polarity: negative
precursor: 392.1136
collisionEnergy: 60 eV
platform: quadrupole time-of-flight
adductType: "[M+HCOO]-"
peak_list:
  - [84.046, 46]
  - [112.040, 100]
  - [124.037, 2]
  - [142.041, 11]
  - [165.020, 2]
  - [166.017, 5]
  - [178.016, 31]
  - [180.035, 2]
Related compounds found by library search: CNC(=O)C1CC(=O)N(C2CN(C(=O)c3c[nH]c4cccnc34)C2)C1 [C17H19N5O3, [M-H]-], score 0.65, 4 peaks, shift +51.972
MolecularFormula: C16H18ClN5O2
Formula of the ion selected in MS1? C17H19ClN5O4-
Major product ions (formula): 178.016 C8H5ClN3-, 166.017 C7H5ClN3-, 142.041 C8H4N3-, 112.040 C5H6NO2-, 84.046 C4H6NO-
Annotation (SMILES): CNC(=O)C1CC(=O)N(C2CN(c3ncc(Cl)c(C)c3C#N)C2)C1
Record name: 1-[1-(5-chloro-3-cyano-4-methylpyridin-2-yl)azetidin-3-yl]-N-methyl-5-oxopyrrolidine-3-carboxamide
